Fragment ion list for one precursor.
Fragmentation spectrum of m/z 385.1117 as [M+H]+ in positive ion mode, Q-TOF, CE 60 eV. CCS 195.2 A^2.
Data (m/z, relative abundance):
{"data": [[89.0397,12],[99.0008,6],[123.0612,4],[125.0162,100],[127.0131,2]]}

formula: C21H18ClFN2O2
rdbe: 13
groups: amide, benzene ring, pyridine, aryl fluoride, aryl chloride
smiles: Clc1ccccc1Cn1cc(C(=O)NCc2ccc(F)c(C)c2)ccc1=O
